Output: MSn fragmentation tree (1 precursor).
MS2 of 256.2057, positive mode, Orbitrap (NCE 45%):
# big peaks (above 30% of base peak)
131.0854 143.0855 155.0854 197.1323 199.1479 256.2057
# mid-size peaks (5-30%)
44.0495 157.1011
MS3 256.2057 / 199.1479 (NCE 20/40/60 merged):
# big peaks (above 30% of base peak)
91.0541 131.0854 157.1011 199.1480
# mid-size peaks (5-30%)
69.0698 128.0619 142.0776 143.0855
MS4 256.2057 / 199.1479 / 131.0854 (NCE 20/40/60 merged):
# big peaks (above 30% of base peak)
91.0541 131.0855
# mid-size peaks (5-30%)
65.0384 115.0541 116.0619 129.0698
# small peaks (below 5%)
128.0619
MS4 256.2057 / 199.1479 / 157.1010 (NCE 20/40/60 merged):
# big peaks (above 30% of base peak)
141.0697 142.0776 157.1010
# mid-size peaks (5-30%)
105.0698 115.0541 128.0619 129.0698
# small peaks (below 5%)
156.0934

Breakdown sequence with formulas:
C18H26N+, minus C3H7N gives C15H19+, minus C5H8 gives C10H11+
C18H26N+, minus C3H7N gives C15H19+, minus C3H6 gives C12H13+
Question: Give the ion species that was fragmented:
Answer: [M+H]+
Question: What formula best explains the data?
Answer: C18H25N
Question: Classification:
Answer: Alkaloids and derivatives > Morphinans
Question: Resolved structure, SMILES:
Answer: Cc1ccc2c(c1)C13CCCCC1C(C2)N(C)CC3
Question: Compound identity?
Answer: N,3-Dimethylmorphinan
